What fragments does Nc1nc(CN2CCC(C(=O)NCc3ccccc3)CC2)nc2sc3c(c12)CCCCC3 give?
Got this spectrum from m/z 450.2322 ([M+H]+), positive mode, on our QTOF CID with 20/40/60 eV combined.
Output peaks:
> 30 %:
232.091 [C12H14N3S+] 343.160 [C18H23N4OS+] 450.234 [C25H32N5OS+]
5–30 %:
204.060 [C10H10N3S+] 215.065 [C12H11N2S+] 315.165 [C17H23N4S+]
≤ 5 %:
91.055 [C7H7+] 178.044 [C8H8N3S+] 190.070 203.061 205.075
